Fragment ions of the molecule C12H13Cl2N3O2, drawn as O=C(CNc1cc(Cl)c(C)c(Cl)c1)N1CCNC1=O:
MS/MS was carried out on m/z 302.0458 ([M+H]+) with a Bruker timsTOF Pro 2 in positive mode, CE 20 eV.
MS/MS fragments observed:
strong (>30%): 87.0559 127.0510 188.0034
medium (5-30%): 215.9987 284.0355 302.0461
CCS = 168.6
